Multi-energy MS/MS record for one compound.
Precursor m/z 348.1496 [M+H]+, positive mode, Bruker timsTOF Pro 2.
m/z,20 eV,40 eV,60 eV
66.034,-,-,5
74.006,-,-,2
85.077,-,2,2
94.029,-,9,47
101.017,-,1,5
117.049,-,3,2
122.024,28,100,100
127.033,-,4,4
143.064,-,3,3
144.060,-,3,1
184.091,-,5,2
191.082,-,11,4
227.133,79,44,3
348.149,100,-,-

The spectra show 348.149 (C16H22N5O2S+) as the strongest signal at low energy, with 122.024 (C6H4NO2+) taking its place at high energy.
1. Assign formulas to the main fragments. 227.133 C10H19N4S+; 191.082 C10H11N2O2+; 122.024 C6H4NO2+; 94.029 C5H4NO+
2. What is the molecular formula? C16H21N5O2S
3. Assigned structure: CC(C)Cc1nsc(N2CCN(C(=O)c3ccc(=O)[nH]c3)CC2)n1
